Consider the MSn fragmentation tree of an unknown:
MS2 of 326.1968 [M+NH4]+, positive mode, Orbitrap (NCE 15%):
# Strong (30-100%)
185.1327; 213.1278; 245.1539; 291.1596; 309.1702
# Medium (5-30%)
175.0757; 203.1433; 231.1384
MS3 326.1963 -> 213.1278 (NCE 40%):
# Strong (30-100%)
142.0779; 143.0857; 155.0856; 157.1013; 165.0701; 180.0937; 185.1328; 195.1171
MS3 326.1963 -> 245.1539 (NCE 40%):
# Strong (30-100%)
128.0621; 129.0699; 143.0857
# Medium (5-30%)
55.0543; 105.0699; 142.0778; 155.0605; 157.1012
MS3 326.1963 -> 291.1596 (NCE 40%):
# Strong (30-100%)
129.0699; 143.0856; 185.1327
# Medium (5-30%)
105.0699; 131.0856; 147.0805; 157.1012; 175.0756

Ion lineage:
C17H28NO5+ -(C2H11NO4)-> C15H17O+
C17H28NO5+ -(CH7NO3)-> C16H21O2+
C17H28NO5+ -(H5NO)-> C17H23O4+
- what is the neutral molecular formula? C17H24O5
- Which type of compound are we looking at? Prenol lipids / Terpene lactones
- NP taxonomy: Terpenoids; Sesquiterpenoids; Germacrane sesquiterpenoids
- Resolved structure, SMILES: C1(C(C)CCCOC(C)=O)=C(C)CC2OC(=O)C(=C)C2C1O
- So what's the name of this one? Inulicin
- Which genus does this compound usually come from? Pentanema
